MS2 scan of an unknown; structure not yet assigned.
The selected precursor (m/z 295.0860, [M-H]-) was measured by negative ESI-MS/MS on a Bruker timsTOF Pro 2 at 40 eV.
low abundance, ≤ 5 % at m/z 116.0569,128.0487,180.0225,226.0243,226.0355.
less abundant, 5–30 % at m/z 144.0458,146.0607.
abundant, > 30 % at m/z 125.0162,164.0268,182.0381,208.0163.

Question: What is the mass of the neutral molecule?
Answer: 296.0928
Question: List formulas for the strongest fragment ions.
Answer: 208.0163 C10H7ClNO2-, 182.0381 C9H9ClNO-, 180.0225 C9H7ClNO-, 164.0268 C9H7ClN-, 146.0607 C9H8NO-, 144.0458 C9H6NO-, 125.0162 C7H6Cl-
Question: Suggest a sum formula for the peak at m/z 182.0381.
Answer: C9H9ClNO-
Question: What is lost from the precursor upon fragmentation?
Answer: C4H9NO (morpholine) to 208.0163
Question: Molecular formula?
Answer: C14H17ClN2O3
Question: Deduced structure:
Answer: Cc1cc(C(=O)NCC(=O)N2CCOCC2)ccc1Cl
